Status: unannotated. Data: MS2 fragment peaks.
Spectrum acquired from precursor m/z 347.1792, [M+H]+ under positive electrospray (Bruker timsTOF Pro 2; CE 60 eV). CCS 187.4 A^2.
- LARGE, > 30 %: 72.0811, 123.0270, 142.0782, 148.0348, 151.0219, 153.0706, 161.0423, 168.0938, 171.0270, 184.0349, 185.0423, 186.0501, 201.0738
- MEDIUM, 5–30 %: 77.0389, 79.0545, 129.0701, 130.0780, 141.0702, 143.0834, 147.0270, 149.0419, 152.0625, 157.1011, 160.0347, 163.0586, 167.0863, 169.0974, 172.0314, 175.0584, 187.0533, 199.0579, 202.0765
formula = C19H26N2O2S
groups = amide; thioether; benzene ring; pyrrolidine
smiles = Cc1ccc(SC2CCCC2)c(C(=O)NCC(=O)N2CCCC2)c1
